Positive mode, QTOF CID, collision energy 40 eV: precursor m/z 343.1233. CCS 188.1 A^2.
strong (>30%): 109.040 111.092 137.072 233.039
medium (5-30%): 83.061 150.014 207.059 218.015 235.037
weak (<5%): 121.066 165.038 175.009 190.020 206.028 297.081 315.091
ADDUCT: [M+H]+
CANDIDATE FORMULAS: C16H23ClN2O2S (-2.5 ppm), C17H18N4O2S (+2.9 ppm), C9H19F5N4O2S (+3.3 ppm), C10H18F3N6O2P (-6.1 ppm), C18H19N2O3P (+7.9 ppm); 80 CHNOPSFCl formulas within 10 ppm
FORMULA: C17H18N4O2S
PRECURSOR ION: C17H19N4O2S+
SMILES: CCn1nc(C)cc1C(=O)Nc1nc(-c2ccc(OC)cc2)cs1
NAME: 1-ethyl-N-[4-(4-methoxyphenyl)-1,3-thiazol-2-yl]-3-methyl-1H-pyrazole-5-carboxamide
